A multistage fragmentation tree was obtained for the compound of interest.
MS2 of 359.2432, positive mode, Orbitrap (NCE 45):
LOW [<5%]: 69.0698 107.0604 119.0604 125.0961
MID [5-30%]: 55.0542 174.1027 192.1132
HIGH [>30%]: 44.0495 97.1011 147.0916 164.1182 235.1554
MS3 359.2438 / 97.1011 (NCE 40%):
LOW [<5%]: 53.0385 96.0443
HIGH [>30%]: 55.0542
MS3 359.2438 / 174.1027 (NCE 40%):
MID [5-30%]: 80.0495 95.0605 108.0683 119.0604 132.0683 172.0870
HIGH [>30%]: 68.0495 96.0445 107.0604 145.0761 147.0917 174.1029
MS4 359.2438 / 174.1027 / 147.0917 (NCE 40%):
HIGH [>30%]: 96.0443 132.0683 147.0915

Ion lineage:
C20H31N4O2+, minus C13H18N4O2 gives C7H13+
C20H31N4O2+, minus C10H19NO2 gives C10H12N3+, minus CHN gives C9H11N2+
Question: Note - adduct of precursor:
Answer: [M+H]+
Question: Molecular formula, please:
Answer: C20H30N4O2
Question: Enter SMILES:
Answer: CC(NC(=O)CC1CCCCC1)C(=O)NC1CCN(c2ccccn2)C1
